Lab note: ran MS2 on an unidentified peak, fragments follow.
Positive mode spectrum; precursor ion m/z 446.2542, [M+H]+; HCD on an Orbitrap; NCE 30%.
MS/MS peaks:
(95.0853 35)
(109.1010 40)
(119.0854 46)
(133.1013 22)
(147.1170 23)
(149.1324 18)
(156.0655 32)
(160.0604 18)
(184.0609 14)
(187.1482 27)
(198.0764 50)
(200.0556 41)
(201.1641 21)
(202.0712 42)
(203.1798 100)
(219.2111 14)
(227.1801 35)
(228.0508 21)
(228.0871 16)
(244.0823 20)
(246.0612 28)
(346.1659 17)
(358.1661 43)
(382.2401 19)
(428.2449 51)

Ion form [M+H]+; neutral M computed as 446.2542 - 1.0073 = 445.2469.
Mass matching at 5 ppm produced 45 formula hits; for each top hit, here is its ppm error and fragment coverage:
C18H35N7O4S -0.4 ppm, 96%
C25H35NO6 +1.1 ppm, 96%
C22H36FNO7 -1.5 ppm, 93%
C23H37F2NO3S +1.6 ppm, 96%
Equal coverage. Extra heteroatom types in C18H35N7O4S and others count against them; C25H35NO6 stands (+1.1 ppm, RDBE 9).
Annotated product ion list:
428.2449 C25H34NO5+, loss of water (H2O)
358.1661 C20H24NO5+, loss of C5H12O
203.1798 C15H23+, loss of C10H13NO6
202.0712 C8H12NO5+, loss of C17H24O
200.0556 C8H10NO5+, loss of C17H26O
198.0764 C9H12NO4+, loss of C16H24O2
119.0854 C9H11+, loss of C16H25NO6
We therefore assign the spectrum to CC=C(C)C1C=CC2CC(C)CC(C)C2C1C(O)=C1C(=O)NC(CC(C)(O)C(=O)O)C1=O, a compound of formula C25H35NO6.
What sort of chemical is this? Sesquiterpenoids
